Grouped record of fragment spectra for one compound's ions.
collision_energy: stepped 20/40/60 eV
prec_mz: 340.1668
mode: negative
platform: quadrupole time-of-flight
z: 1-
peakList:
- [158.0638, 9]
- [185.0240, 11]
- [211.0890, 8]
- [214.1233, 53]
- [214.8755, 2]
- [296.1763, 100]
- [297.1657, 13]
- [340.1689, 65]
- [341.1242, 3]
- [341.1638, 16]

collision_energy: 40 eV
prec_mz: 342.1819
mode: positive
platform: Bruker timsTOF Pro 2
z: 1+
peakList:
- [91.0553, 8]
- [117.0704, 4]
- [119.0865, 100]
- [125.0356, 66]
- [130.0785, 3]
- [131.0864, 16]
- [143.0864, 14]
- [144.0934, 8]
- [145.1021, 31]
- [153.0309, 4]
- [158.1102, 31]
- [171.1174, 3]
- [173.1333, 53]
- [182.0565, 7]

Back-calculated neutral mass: 341.1741 from 340.1668 as [M-H]-, 341.1746 from 342.1819 as [M+H]+.
What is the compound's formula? C19H23N3O3
Which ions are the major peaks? from the [M-H]- precursor, 296.1763 C18H22N3O-, 214.1233 C14H16NO-, 158.0638 C10H8NO-
What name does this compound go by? 1-{2-[2-(2,3-dimethylphenyl)piperidin-1-yl]-2-oxoethyl}-1H-pyrazole-4-carboxylic acid
Output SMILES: Cc1cccc(C2CCCCN2C(=O)Cn2cc(C(=O)O)cn2)c1C
